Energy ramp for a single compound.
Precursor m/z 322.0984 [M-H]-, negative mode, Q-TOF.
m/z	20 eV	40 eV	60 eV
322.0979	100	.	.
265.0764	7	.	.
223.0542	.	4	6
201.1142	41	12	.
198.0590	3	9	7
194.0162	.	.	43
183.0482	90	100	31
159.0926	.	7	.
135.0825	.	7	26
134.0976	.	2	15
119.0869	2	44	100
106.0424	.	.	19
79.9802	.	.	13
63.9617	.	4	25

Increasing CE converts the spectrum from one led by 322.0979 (C13H16N5O3S-) to one led by 119.0869 (C9H11-).
Which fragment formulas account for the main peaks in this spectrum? 183.0482 C9H11O2S-; 119.0869 C9H11-; 79.9802 H2NO2S-; 63.9617 O2S-. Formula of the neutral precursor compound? C13H17N5O3S. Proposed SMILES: CCCc1ccc(S(=O)(=O)Nc2[nH]nnc2C(=O)NC)cc1. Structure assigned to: N-methyl-5-(4-propylbenzenesulfonamido)-1H-1,2,3-triazole-4-carboxamide.
